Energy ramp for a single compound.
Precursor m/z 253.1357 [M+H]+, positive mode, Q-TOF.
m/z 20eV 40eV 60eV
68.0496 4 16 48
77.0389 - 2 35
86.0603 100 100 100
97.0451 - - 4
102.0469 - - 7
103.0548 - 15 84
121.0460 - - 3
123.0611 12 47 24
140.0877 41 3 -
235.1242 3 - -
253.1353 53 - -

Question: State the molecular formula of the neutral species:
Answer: C13H17FN2O2
Question: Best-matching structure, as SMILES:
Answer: O=C(NCCc1ccccc1F)C1CC(O)CN1
